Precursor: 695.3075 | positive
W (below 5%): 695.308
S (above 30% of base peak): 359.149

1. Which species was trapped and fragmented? [2M+Na]+
2. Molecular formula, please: C19H20N4O2
3. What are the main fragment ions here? 359.149 C19H20N4NaO2+
4. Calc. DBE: 12
5. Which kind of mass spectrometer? Bruker timsTOF Pro 2
6. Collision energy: stepped 20/40/60 eV
7. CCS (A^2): 266.7
